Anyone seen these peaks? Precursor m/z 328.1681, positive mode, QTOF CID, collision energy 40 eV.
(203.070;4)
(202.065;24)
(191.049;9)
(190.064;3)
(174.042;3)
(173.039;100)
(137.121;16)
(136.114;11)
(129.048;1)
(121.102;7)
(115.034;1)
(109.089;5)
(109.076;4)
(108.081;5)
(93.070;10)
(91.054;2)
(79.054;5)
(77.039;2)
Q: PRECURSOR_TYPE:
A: [M+H]+
Q: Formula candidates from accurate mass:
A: C15H25N3O3S (-2.6 ppm), C15H28ClF2NS (+2.8 ppm), C12H27Cl2N5O (+4.8 ppm), C10H20F3N7O2 (-6.8 ppm), C11H24F2N5O2P (-8.4 ppm); 34 CHNOPSFCl formulas within 10 ppm
Q: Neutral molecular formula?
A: C15H25N3O3S
Q: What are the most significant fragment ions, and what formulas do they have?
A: 137.121 C9H15N+; 136.114 C9H14N+; 93.070 C7H9+
Q: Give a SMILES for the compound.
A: CCn1cc(S(=O)(=O)N2CCC3(O)CCCCC3C2)nc1C
